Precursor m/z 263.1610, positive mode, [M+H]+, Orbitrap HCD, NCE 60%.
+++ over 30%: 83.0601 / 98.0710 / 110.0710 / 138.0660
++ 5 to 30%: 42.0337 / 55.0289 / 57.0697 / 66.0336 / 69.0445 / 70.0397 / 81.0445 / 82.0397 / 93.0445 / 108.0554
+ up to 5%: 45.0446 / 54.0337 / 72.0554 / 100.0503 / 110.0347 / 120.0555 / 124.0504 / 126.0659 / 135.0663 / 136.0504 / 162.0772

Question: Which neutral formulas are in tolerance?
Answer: C17H20F2 (+1.6 ppm), C12H18N6O (-1.9 ppm), C7H18F4N6 (+3.1 ppm); 6 CHNOPSFCl formulas within 5 ppm
Question: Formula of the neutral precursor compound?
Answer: C12H18N6O
Question: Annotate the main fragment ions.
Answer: 138.0660 C6H8N3O+, 110.0710 C5H8N3+, 108.0554 C5H6N3+, 98.0710 C4H8N3+, 83.0601 C4H7N2+
Question: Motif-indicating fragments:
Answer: 57.0697 = butyl cation
Question: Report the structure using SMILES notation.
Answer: Cc1cc(NC(=O)Cn2cncn2)n(C(C)(C)C)n1
Question: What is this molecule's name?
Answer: N-(1-tert-butyl-3-methyl-1H-pyrazol-5-yl)-2-(1H-1,2,4-triazol-1-yl)acetamide
